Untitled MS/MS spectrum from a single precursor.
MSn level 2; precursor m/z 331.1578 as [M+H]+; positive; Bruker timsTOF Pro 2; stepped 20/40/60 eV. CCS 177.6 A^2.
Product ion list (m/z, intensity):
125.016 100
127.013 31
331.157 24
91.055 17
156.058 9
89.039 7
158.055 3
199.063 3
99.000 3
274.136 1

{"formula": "C19H23ClN2O", "name": "1-[(4-chlorophenyl)methyl]-1-methyl-3-(4-phenylbutan-2-yl)urea", "smiles": "CC(CCc1ccccc1)NC(=O)N(C)Cc1ccc(Cl)cc1"}
